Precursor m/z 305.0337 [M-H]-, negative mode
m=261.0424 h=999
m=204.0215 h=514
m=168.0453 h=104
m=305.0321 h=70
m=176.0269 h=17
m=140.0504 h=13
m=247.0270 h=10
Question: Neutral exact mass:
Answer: 306.0407
Question: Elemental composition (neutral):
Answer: C14H11ClN2O4
Question: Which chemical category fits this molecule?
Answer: Organic acids and derivatives > Carboxylic acids and derivatives > Amino acids, peptides, and analogues
Question: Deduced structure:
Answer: O=C(O)CNC(=O)c1ncc(-c2cccc(Cl)c2)cc1O
Question: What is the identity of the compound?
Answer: Vadadustat
Question: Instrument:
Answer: Orbitrap ID-X, MSn scans merged into one pseudo-MS2
Question: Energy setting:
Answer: NCE 15/20/40/60 merged
